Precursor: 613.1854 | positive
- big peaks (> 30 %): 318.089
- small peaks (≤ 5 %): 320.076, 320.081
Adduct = [2M+Na]+
Formula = C13H17N3O3S
Instrument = Bruker timsTOF Pro 2
Collision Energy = 20 eV
Ccs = 247.2
